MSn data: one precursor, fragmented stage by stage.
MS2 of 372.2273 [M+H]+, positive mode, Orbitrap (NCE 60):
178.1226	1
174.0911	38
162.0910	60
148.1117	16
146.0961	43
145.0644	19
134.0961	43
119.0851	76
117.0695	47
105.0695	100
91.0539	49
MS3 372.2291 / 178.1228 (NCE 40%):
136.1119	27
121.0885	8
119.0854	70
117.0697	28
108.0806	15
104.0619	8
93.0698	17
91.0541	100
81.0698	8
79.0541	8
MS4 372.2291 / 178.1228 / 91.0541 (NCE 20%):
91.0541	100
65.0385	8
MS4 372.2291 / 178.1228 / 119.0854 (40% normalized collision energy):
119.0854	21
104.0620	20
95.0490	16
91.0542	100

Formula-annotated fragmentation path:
C21H30N3O3+, minus C10H14N2O2 gives C11H16NO+, minus C4H9NO gives C7H7+
C21H30N3O3+, minus C10H14N2O2 gives C11H16NO+, minus C2H5NO gives C9H11+
1. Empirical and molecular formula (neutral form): C21H29N3O3
2. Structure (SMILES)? CC(=O)NCC12CC(C(=O)NCCc3ccccc3)(C1)C1(CCNCC1)O2
